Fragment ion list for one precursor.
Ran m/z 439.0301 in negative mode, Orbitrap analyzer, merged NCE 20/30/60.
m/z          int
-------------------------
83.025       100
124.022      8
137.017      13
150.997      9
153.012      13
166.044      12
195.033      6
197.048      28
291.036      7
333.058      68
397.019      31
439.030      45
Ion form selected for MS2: [M-H]-
Molecular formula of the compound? C17H17ClN4O4S2
Best-matching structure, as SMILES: Cc1nc(-c2cc(S(=O)(=O)NCC(=O)NCc3ccccc3Cl)c(C)s2)no1
Putative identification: N-[(2-CHLOROPHENYL)METHYL]-2-[2-METHYL-5-(5-METHYL-1,2,4-OXADIAZOL-3-YL)THIOPHENE-3-SULFONAMIDO]ACETAMIDE
